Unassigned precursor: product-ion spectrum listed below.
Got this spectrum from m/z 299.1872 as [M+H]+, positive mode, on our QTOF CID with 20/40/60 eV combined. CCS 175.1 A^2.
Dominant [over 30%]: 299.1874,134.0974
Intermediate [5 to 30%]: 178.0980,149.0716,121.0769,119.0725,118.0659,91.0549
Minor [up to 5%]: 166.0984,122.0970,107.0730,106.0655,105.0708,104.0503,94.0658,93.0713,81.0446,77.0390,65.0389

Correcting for [M+H]+, the parent compound comes out at 299.1872 - 1.0073 = 298.1799 Da.
Accurate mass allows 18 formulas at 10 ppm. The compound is C17H22N4O (+1.9 ppm, 9 rings plus double bonds).
Fragment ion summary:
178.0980 C9H12N3O+, loss of C8H11N
149.0716 C8H9N2O+, loss of C9H14N2
134.0974 C9H12N+, loss of C8H11N3O
121.0769 C7H9N2+, loss of C10H14N2O
119.0725 C8H9N+, loss of C9H14N3O
118.0659 C8H8N+, loss of C9H15N3O
91.0549 C7H7+, loss of C10H16N4O; benzyl/tropylium
Observed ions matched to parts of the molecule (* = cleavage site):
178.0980 *CNC(=O)C1CCn2cncc2C1
149.0716 *C(=O)C1CCn2cncc2C1
134.0974 *Cc1ccccc1N(C)C
121.0769 *C1CCn2cncc2C1
Hence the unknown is CN(C)c1ccccc1CNC(=O)C1CCn2cncc2C1, corresponding to C17H22N4O.
Stereo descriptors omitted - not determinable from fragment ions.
